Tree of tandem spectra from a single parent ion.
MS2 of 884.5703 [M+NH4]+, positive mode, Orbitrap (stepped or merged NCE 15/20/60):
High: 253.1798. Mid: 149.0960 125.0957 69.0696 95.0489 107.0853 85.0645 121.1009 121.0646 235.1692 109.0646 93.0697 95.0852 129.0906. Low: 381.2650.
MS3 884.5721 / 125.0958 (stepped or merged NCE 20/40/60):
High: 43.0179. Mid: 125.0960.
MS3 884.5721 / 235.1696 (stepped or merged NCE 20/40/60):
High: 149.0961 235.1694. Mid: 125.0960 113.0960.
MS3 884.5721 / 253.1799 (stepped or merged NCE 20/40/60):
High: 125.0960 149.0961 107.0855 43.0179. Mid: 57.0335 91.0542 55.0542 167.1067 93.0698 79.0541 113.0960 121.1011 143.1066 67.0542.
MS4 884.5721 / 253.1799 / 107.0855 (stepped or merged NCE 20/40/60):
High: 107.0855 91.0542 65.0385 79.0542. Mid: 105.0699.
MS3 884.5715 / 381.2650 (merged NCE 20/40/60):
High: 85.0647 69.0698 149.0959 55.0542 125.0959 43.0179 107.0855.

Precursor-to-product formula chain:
C47H82NO14+, minus C39H69NO13 gives C8H13O+
C47H82NO14+, minus C32H59NO12 gives C15H23O2+
C47H82NO14+, minus C32H57NO11 gives C15H25O3+
C47H82NO14+, minus C25H45NO9 gives C22H37O5+
Question: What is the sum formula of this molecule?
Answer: C47H78O14
Question: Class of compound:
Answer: Lipids and lipid-like molecules > Fatty Acyls > Fatty acids and conjugates
Question: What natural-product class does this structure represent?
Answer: Polyketides; Polyethers; Polyether ionophores
Question: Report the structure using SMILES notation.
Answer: COC1CCC(OC2CC(C3(C)CCC4(CC(O)C(C)C(C(C)C=C(C)C(=O)C(C)CC(C)C(=O)O)O4)O3)OC3(OC(C4OC(O)(CO)C(C)CC4C)CC3C)C2C)OC1C
Question: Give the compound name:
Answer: Dianemycin
